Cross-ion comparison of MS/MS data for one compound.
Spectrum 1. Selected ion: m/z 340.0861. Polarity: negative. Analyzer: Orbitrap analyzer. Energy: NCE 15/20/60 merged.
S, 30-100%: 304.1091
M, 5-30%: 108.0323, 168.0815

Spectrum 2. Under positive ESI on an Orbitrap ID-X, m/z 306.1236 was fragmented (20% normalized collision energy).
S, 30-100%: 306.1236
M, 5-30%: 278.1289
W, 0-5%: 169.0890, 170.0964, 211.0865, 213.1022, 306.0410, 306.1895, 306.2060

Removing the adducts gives 305.1167 from 340.0861 as [M+Cl]-, 305.1163 from 306.1236 as [M+H]+.
- Which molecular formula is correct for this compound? C18H15N3O2
- Product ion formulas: from the [M+H]+ precursor, 278.1289 C17H16N3O+; 211.0865 C13H11N2O+; 170.0964 C12H12N+
- Putative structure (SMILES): n1c(C2CC2)cc(C(=O)NN=Cc2ccoc2)c2ccccc12
